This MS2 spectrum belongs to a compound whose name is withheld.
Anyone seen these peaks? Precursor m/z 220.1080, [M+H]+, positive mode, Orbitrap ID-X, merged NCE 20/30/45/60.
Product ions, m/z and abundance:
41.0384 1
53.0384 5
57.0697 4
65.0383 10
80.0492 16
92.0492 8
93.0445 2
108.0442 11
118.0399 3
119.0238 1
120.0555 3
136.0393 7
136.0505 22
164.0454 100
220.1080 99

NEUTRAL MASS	219.1008
PRECURSOR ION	C11H14N3O2+
FRAGMENTS	164.0454 C7H6N3O2+; 136.0505 C6H6N3O+; 120.0555 C6H6N3+; 118.0399 C6H4N3+; 57.0697 C4H9+
NEUTRAL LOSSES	C4H8 (butene) to 164.0454
DIAGNOSTIC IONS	57.0697 = butyl cation
FORMULA	C11H13N3O2
RDBE	7
GROUPS	carboxylic acid, pyridine, pyrazole
NAME	1-(2-methylpropyl)-1H-pyrazolo[3,4-b]pyridine-5-carboxylic acid
SMILES	CC(C)Cn1ncc2cc(C(=O)O)cnc21
